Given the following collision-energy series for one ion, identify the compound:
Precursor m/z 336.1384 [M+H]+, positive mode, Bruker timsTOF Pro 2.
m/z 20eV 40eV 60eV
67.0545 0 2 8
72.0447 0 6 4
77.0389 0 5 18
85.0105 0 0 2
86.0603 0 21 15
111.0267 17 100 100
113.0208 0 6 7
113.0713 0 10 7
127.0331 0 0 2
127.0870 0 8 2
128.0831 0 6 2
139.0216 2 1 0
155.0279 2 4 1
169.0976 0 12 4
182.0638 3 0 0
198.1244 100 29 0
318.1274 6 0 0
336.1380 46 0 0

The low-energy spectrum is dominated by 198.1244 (C9H16N3O2+), the high-energy spectrum by 111.0267 (C6H7S+).
{"fragments": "198.1244 C9H16N3O2+, 169.0976 C8H13N2O2+, 111.0267 C6H7S+, 86.0603 C4H8NO+", "formula": "C16H21N3O3S", "smiles": "C1CN(C(=O)C(C)c2ccsc2)CC(c2nnc(C(C)C)o2)O1"}
